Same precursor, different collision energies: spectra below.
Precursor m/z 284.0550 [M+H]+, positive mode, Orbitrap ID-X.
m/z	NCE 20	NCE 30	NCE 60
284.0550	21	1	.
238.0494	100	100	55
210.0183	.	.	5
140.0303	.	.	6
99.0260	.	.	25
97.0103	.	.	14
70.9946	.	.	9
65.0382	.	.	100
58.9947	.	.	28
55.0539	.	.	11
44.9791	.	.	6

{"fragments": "238.0494 C12H10F2NS+, 55.0539 C4H7+", "formula": "C13H11F2NO2S", "smiles": "CC(C)(C(=O)O)c1csc(-c2c(F)cccc2F)n1"}
